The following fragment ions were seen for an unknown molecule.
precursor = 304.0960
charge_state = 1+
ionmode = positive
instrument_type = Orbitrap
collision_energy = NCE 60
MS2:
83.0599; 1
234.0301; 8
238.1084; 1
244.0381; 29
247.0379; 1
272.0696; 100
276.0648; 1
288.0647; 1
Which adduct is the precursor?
[M+H]+
What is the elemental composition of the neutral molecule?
C14H14ClN5O
Compound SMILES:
CCn1cnc2c(Nc3cc(Cl)ccc3OC)ncnc21
